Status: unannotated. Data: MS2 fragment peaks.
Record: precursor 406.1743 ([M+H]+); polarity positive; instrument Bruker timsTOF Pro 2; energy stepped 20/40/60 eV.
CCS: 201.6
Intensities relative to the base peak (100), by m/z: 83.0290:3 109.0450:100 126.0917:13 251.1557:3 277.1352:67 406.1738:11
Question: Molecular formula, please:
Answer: C21H22F3N3O2
Question: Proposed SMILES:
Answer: O=C(CC1CCCN(C(=O)Nc2ccc(F)c(F)c2)C1)NCc1ccc(F)cc1
